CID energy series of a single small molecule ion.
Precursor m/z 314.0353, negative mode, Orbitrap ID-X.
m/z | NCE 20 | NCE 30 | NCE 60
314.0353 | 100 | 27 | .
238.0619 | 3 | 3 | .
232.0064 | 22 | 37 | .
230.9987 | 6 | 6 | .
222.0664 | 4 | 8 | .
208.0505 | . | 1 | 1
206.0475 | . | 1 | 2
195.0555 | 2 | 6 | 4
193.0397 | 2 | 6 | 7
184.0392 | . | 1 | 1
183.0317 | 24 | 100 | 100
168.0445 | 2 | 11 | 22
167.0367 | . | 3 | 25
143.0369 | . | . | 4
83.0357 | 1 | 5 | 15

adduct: [M-H]-
formula: C13H9N5O3S
smiles: O=C1Nc2ccc(S(=O)(=O)Nc3ncn[nH]3)c3cccc1c23
